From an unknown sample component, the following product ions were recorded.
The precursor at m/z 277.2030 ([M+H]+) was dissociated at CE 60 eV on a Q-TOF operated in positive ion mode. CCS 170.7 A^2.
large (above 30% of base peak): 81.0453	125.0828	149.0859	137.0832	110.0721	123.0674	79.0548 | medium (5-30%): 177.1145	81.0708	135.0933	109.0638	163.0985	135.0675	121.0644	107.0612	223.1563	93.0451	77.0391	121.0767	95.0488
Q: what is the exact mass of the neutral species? 276.1950. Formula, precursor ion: C15H25N4O+. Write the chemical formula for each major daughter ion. 177.1145 C9H13N4+, 137.0832 C6H9N4+, 125.0828 C5H9N4+, 123.0674 C5H7N4+, 110.0721 C5H8N3+, 81.0708 C6H9+, 81.0453 C4H5N2+, 79.0548 C6H7+. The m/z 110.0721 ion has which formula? C5H8N3+. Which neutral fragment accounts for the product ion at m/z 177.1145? C6H12O. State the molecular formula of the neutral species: C15H24N4O. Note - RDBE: 6. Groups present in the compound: alcohol; aniline nitrogen; pyrimidine. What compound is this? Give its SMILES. CN(CC1CCCC1O)c1cc(NCC2CC2)ncn1. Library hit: 2-[({6-[(cyclopropylmethyl)amino]pyrimidin-4-yl}(methyl)amino)methyl]cyclopentan-1-ol.
